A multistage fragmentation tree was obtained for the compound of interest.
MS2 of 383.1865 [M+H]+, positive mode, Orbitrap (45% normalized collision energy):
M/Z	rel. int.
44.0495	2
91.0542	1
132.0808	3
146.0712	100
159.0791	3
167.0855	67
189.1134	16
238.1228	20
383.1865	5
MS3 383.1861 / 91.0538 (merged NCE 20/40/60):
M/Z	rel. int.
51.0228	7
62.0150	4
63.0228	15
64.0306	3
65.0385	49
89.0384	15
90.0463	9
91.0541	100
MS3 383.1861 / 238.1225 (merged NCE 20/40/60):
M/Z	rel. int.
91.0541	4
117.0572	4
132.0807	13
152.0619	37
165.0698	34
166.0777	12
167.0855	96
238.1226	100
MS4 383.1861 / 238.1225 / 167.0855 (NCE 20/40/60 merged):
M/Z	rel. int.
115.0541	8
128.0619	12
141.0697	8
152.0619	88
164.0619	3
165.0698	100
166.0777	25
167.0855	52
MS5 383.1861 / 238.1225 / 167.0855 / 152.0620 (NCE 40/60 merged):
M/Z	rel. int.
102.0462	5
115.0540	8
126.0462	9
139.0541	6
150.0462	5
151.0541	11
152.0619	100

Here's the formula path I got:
C24H23N4O+, minus C17H16N4O gives C7H7+
C24H23N4O+, minus C8H7N3 gives C16H16NO+, minus C3H5NO gives C13H11+, minus CH3 gives C12H8+
Question: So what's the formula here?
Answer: C24H22N4O
Question: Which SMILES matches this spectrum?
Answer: O=C(NCCn1cc(-c2cccnc2)cn1)C(c1ccccc1)c1ccccc1
Question: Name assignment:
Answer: 2,2-diphenyl-N-{2-[4-(pyridin-3-yl)-1H-pyrazol-1-yl]ethyl}acetamide
